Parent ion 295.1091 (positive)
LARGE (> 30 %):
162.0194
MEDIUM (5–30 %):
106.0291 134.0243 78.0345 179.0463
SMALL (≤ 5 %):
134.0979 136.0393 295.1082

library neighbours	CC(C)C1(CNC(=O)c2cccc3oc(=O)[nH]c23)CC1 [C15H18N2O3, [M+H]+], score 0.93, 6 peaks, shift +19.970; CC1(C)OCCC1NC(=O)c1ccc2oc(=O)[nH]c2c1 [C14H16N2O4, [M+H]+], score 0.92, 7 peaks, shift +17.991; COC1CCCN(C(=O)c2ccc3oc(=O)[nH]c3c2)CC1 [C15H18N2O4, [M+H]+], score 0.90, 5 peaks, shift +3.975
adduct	[M+H]+
formula	C14H15FN2O4
fragments	136.0393 C7H6NO2+; 134.0979 C6H13FNO+; 106.0291 C6H4NO+
smiles	O=C(NC1(CF)CCOCC1)c1ccc2oc(=O)[nH]c2c1
name	N-[4-(fluoromethyl)oxan-4-yl]-2-oxo-2,3-dihydro-1,3-benzoxazole-5-carboxamide
instrument	Bruker timsTOF Pro 2
collision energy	stepped 20/40/60 eV
ccs	166.8
